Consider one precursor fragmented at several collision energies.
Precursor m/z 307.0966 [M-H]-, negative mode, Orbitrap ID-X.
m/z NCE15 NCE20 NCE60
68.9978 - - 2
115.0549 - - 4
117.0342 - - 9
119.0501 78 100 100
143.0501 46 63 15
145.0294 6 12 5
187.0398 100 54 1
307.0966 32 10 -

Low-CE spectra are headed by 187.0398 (C11H7O3-); high-CE spectra are headed by 119.0501 (C8H7O-).
{"formula": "C19H16O4", "np_class": "Shikimates and Phenylpropanoids / Diarylheptanoids / Linear diarylheptanoids", "smiles": "C(=O)(C=Cc1ccc(O)cc1)CC(=O)C=Cc1ccc(O)cc1", "name": "Bisdemethoxycurcumin"}
